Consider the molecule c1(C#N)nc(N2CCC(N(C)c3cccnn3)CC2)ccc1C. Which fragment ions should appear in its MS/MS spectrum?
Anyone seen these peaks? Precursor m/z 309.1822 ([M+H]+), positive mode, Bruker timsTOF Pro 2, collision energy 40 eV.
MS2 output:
mz | Height
110.072 | 3
117.045 | 7
144.056 | 2
146.072 | 100
172.087 | 16
198.103 | 4
200.119 | 11
